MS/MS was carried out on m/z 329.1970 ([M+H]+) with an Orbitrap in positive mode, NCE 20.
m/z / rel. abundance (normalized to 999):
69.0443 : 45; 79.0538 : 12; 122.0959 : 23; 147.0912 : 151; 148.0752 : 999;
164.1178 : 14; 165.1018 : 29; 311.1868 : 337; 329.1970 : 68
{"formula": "C18H24N4O2", "smiles": "n1(CC2CC(O)C(NC(=O)c3cc4n(c3)CCCC4)C2)cccn1"}
